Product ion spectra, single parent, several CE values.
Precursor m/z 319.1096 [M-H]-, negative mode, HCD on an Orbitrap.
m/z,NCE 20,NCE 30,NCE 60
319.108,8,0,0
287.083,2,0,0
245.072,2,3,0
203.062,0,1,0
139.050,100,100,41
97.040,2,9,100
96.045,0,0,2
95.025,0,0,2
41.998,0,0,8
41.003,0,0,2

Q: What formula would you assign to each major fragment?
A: 97.040 C4H5N2O-
Q: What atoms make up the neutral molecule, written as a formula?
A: C16H17FN2O4
Q: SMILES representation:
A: COC(=O)C1C(c2cccc(F)c2)c2c([nH][nH]c2=O)CC1(C)O
